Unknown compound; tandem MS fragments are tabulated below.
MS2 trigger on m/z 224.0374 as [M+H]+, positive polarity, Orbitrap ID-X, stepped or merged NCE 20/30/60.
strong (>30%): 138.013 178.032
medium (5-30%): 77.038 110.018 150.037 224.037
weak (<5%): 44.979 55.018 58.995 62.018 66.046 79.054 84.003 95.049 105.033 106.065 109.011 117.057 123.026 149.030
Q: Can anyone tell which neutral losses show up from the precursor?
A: CH2O2 (formic acid (or H2O + CO)) to 178.032
Q: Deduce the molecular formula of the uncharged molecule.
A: C10H9NO3S
Q: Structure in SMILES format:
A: Cc1sc(CC(=O)O)nc1-c1ccco1
